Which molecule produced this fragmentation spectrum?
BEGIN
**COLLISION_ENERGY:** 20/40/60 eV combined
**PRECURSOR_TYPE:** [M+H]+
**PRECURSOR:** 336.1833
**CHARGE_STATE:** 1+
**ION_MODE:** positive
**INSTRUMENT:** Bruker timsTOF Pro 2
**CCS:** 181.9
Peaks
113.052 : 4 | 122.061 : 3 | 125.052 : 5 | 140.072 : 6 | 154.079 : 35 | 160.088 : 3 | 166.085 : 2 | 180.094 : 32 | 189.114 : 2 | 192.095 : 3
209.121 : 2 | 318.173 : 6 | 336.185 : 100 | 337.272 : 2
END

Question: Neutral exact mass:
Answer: 335.1758
Question: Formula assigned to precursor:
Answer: C16H23FN5O2+
Question: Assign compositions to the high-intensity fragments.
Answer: 318.173 C16H21FN5O+; 180.094 C9H11FN3+; 154.079 C7H9FN3+; 140.072 C7H10NO2+; 125.052 C6H6FN2+; 113.052 C5H6FN2+
Question: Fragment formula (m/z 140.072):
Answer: C7H10NO2+
Question: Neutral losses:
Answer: H2O (water) to 318.173
Question: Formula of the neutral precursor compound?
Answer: C16H22FN5O2
Question: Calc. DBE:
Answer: 8
Question: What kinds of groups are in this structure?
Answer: amide; lactam; aniline nitrogen; pyrimidine; aryl fluoride
Question: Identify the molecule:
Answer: 1-[1-(5-fluoro-2,6-dimethylpyrimidin-4-yl)azetidin-3-yl]-N,N-dimethyl-5-oxopyrrolidine-3-carboxamide
Question: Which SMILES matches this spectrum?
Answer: Cc1nc(C)c(F)c(N2CC(N3CC(C(=O)N(C)C)CC3=O)C2)n1
